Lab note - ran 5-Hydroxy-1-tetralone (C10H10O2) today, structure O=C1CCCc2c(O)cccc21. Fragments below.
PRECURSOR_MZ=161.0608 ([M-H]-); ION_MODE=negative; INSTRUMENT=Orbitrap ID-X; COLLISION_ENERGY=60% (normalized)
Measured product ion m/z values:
m/z,Height,Annotation
41.003,37,C2HO-
44.998,12,
93.034,24,C6H5O-
115.055,67,C9H7-
117.034,34,C8H5O-
118.042,46,C8H6O-
119.050,74,C8H7O-
121.029,15,C7H5O2-
131.049,17,C9H7O-
133.065,31,C9H9O-
143.050,13,C10H7O-
145.029,100,C9H5O2-
146.037,97,C9H6O2-
158.037,22,
159.045,46,
161.060,38,C10H9O2-
